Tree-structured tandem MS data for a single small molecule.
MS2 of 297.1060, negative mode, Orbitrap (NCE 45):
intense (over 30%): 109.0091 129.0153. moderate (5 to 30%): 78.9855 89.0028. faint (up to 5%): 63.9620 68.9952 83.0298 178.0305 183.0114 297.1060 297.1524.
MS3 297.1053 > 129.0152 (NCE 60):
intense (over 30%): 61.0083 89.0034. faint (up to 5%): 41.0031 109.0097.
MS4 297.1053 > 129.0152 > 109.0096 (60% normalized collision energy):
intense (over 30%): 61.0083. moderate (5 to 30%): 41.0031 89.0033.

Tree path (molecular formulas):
C14H15F2N2O3- -(C8H12N2O2)-> C6H3F2O- -(FH)-> C6H2FO-
adduct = [M-H]-
formula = C14H16F2N2O3
smiles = CC(CN1CCCC1=O)NC(=O)c1c(F)ccc(O)c1F
